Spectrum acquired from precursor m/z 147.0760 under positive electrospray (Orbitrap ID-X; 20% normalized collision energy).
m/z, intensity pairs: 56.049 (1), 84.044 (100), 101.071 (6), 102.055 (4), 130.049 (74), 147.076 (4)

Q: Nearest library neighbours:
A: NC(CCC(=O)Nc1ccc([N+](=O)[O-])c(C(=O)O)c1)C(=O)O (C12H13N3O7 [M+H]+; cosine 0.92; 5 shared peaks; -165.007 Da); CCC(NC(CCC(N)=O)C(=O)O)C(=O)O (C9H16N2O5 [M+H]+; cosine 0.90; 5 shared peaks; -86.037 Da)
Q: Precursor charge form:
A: [M+H]+
Q: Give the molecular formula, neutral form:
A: C5H10N2O3
Q: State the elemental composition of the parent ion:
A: C5H11N2O3+
Q: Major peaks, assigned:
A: 130.049 C5H8NO3+, 101.071 C4H9N2O+, 84.044 C4H6NO+
Q: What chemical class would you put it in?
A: Carboxylic acids and derivatives / Amino acids, peptides, and analogues
Q: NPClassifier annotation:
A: Amino acids and Peptides / Small peptides
Q: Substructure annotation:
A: carboxylic acid; amide; primary amine
Q: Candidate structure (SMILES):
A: NC(=O)CCC(N)C(=O)O
Q: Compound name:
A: glutamine
